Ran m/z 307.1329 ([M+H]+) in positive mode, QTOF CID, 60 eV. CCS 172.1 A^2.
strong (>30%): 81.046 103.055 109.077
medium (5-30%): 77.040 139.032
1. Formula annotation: C15H19ClN4O
2. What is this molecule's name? 1-[(1R)-1-(4-chlorophenyl)ethyl]-3-[(1-ethyl-1H-pyrazol-3-yl)methyl]urea
3. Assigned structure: CCn1ccc(CNC(=O)NC(C)c2ccc(Cl)cc2)n1
